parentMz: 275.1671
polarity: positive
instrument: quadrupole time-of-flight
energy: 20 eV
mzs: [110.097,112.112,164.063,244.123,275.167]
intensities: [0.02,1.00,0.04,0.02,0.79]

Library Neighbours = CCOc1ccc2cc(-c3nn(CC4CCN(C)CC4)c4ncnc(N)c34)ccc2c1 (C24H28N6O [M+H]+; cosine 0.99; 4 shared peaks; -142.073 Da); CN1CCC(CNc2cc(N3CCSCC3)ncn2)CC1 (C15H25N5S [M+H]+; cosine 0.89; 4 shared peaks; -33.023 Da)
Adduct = [M+H]+
Candidate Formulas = C14H26O3S (-1.6 ppm), C15H19FN4 (+1.6 ppm), C12H20F2N4O (-2.5 ppm); 7 CHNOPSFCl formulas within 10 ppm
Formula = C15H19FN4
Fragments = 164.063 C8H7FN3+; 112.112 C7H14N+
Groups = tertiary amine; benzene ring; piperidine; pyrimidine; aryl fluoride
Smiles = n1cnc(NCC2CCN(C)CC2)c2c(F)cccc12
Name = 5-fluoro-N-[(1-methylpiperidin-4-yl)methyl]quinazolin-4-amine
